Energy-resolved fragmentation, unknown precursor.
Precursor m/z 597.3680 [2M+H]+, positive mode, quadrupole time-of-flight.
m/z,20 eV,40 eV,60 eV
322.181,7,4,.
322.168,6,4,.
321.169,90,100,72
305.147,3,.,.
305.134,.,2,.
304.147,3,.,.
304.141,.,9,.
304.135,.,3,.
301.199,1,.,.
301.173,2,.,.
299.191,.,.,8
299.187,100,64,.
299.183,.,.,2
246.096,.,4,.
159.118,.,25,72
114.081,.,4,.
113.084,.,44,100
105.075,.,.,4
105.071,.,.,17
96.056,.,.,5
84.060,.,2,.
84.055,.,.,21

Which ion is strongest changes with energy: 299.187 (C17H23N4O+) at the low end, 113.084 (C4H9N4+) at the high end.
FORMULA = C17H22N4O
SMILES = Cc1cccc(C2(C(=O)NCc3nncn3C)CCCC2)c1
